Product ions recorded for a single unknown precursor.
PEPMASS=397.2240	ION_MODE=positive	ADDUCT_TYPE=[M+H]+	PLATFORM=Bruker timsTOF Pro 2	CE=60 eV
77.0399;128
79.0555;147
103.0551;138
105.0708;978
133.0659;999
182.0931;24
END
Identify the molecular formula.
C22H28N4O3
Putative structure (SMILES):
Cc1ccc(C(=O)N2CCCC(n3ncc(N4CCOCC4)cc3=O)C2)c(C)c1
